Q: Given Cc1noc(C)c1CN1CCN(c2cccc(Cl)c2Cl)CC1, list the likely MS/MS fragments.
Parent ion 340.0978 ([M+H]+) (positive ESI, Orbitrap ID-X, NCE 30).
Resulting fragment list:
(110.060 1000),(68.049 305),(231.045 251),(229.030 61)
